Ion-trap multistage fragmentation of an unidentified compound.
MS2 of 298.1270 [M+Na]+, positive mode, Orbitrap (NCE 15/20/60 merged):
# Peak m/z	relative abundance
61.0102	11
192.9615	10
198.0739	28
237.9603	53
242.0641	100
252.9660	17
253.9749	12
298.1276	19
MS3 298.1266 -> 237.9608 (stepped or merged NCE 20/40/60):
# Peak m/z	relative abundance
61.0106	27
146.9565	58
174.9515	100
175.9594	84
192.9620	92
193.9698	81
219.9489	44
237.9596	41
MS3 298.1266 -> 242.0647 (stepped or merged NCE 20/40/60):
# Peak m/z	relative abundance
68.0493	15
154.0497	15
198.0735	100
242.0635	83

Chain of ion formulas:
C12H21NNaO6+ -(C4H8)-> C8H13NNaO6+
Molecular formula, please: C12H21NO6. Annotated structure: COC(=O)C1CN(C(=O)OC(C)(C)C)CC(CO)O1. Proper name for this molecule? (2R,6S)-4-tert-butyl 2-methyl 6-(hydroxymethyl)morpholine-2,4-dicarboxylate.
